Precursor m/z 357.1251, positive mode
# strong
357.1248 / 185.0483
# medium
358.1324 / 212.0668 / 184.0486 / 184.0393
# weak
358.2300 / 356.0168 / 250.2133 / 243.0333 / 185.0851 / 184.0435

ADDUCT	[M+Na]+
FORMULA	C17H22N2O3S
FRAGMENTS	243.0333 C11H10NNaO2S+, 185.0483 C6H12NNaO2S+
NAME	2-{[2-(4-methylphenyl)-1,3-oxazol-4-yl]methanesulfinyl}-N-(2-methylpropyl)acetamide
SMILES	Cc1ccc(-c2nc(CS(=O)CC(=O)NCC(C)C)co2)cc1
INSTRUMENT	Bruker timsTOF Pro 2
COLLISION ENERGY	20 eV
CCS	263.7
